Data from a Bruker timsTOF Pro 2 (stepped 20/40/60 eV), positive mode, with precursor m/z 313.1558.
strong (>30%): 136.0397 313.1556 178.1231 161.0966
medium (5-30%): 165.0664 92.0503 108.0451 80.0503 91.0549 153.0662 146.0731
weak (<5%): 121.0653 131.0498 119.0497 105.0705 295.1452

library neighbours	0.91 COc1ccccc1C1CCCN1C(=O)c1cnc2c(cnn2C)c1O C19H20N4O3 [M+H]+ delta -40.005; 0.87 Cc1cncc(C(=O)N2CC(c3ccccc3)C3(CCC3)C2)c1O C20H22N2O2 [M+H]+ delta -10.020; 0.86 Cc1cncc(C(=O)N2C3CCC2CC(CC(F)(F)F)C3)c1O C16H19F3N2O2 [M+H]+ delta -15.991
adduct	[M+H]+
formula	C18H20N2O3
precursor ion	C18H21N2O3+
fragments	178.1231 C11H16NO+; 165.0664 C8H9N2O2+; 161.0966 C11H13O+; 136.0397 C7H6NO2+; 108.0451 C6H6NO+; 92.0503 C6H6N+; 91.0549 C7H7+; 80.0503 C5H6N+
diagnostic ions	91.0549 = benzyl/tropylium
smiles	COc1ccccc1C1CCN(C(=O)c2cncc(C)c2O)C1
